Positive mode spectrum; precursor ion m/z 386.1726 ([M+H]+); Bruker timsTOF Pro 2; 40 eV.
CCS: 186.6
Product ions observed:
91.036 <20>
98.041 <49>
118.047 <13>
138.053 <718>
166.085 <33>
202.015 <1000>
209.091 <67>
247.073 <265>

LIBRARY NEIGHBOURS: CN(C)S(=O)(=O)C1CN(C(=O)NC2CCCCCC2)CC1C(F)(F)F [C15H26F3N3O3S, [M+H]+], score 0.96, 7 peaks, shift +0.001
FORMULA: C15H26F3N3O3S
FRAGMENTS: 209.091 C8H12F3N2O+, 202.015 C5H7F3NO2S+, 138.053 C5H7F3N+
SMILES: CN(C)S(=O)(=O)C1CN(C(=O)NCC2CC(C)(C)C2)CC1C(F)(F)F
